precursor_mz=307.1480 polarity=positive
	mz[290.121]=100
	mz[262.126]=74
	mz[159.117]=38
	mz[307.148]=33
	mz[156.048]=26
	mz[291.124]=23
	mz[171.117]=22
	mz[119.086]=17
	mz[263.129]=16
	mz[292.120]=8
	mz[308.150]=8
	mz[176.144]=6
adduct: [M+H]+
candidate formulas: C16H22N2O2S (+1.7 ppm), C13H23FN2O3S (-2.0 ppm), C18H20F2O2 (-7.9 ppm), C14H21F3N2S (+9.7 ppm); 33 CHNOPSFCl formulas within 10 ppm
formula: C16H22N2O2S
fragments: 290.121 C16H20NO2S+, 262.126 C15H20NOS+, 159.117 C12H15+
neutral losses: H3N (ammonia) to 290.121; CH3NO (formamide (or NH3 + CO)) to 262.126
name: 2-({2-[2-(3,4-dimethylphenyl)pyrrolidin-1-yl]-2-oxoethyl}sulfanyl)acetamide
smiles: Cc1ccc(C2CCCN2C(=O)CSCC(N)=O)cc1C
instrument: Bruker timsTOF Pro 2
collision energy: 20 eV
ccs: 173.4
